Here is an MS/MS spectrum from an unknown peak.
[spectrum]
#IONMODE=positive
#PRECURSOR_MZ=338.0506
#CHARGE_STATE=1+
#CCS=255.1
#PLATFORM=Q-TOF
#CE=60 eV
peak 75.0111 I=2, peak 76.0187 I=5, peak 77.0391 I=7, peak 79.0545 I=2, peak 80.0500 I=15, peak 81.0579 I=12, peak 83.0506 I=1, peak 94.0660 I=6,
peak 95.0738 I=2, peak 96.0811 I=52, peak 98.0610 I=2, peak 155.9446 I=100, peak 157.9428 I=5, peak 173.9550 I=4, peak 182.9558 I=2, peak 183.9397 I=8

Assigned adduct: [M+H]+. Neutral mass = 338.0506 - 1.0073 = 337.0433 Da.
The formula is C14H16BrN3O2 (+2.2 ppm, RDBE 8).
Annotated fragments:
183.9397 C6H3BrNO+, loss of C8H14N2O
155.9446 C5H3BrN+, loss of C9H14N2O2
96.0811 C6H10N+, loss of C8H7BrN2O2
94.0660 C6H8N+, loss of C8H9BrN2O2
80.0500 C5H6N+, loss of C9H11BrN2O2
76.0187 C5H2N+, loss of C9H15BrN2O2
Annotation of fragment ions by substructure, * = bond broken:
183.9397 *C(=O)c1ccc(Br)cn1
155.9446 *c1ccc(Br)cn1
80.0500 *c1ccc(*)nc1
76.0187 *c1ccc(*)nc1
ID: Cc1noc(C)c1C(C)(C)NC(=O)c1ccc(Br)cn1  FORMULA: C14H16BrN3O2
